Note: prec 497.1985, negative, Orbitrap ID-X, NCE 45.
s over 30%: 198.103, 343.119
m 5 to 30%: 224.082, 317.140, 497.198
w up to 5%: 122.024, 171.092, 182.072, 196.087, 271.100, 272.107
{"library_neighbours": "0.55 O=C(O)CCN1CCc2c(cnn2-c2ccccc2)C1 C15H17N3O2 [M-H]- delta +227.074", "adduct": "[M-H]-", "neutral_mass": "498.2056", "candidate_formulas": "C32H26N4O2 (+0.4 ppm), C21H36F6O2S2 (-0.6 ppm), C23H34F4O5S (-1.1 ppm), C21H36F2N2O5S2 (+4.8 ppm); 154 CHNOPSFCl formulas within 5 ppm", "formula": "C32H26N4O2", "fragments": "343.119 C20H15N4O2-; 317.140 C19H17N4O-; 272.107 C19H14NO-; 224.082 C13H10N3O-; 198.103 C12H12N3-; 182.072 C11H8N3-", "rdbe": "22", "class": "Benzenoids > Benzene and substituted derivatives > Anilides", "name": "Conivaptan", "smiles": "c1(-c2ccccc2)ccccc1C(=O)Nc1ccc(C(=O)N2CCc3[nH]c(C)nc3-c3ccccc32)cc1"}
